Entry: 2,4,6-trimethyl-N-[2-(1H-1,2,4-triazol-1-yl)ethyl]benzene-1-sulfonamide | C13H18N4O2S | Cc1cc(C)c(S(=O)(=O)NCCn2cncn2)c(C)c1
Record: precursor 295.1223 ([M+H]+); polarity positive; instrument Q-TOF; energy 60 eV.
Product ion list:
>30% at m/z 91.0549 119.0863 [C9H11+] 77.0389 [C6H5+].
5-30% at m/z 104.0627 [C8H8+] 103.0548 [C8H7+] 117.0707 [C9H9+] 115.0553 79.0545 70.0403 [C2H4N3+] 93.0703.
<5% at m/z 65.0392 90.0011 [C2H4NOS+].
